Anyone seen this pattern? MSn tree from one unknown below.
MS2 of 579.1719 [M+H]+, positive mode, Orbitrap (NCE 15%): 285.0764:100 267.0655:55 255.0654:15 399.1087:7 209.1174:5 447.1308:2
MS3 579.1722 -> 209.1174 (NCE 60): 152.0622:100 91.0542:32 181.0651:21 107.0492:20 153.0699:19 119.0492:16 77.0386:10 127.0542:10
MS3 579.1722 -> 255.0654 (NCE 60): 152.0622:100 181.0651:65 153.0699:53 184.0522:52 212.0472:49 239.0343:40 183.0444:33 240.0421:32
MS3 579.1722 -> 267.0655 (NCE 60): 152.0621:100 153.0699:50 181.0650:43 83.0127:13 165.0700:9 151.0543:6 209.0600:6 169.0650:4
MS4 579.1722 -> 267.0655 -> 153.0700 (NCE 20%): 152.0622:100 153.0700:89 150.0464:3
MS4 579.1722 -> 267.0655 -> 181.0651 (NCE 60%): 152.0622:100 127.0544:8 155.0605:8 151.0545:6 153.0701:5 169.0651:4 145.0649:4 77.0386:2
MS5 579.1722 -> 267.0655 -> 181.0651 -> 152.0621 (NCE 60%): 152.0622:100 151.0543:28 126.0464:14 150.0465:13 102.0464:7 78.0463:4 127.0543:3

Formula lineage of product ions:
C27H31O14+ -(C12H20O10)-> C15H11O4+
C27H31O14+ -(C11H20O10)-> C16H11O4+
FORMULA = C27H30O14
CLASS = Anthracenes / Anthraquinones
SMILES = COc1c(CO)c(OC2OC(COC3OCC(O)C(O)C3O)C(O)C(O)C2O)cc2c1C(=O)c1ccccc1C2=O
NAME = damnacanthol-3-O-beta-primeveroside
